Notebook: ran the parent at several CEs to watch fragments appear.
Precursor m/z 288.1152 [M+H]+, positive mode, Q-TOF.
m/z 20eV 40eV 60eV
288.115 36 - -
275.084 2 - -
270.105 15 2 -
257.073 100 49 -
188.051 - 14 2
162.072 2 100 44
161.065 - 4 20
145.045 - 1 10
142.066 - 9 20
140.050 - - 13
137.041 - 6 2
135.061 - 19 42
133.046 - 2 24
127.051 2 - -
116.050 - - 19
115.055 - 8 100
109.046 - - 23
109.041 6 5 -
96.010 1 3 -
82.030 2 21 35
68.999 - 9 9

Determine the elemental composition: C15H14FN3O2. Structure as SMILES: CNC(=O)c1cnc(C=Cc2ccc(F)c(C)c2)[nH]c1=O.
